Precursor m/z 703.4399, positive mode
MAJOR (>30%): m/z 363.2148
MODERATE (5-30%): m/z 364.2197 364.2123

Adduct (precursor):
[2M+Na]+
Give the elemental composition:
C20H28N4O
Assigned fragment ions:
363.2148 C20H28N4NaO+
Instrument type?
Bruker timsTOF Pro 2
Collision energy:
20/40/60 eV combined
Collision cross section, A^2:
273.0
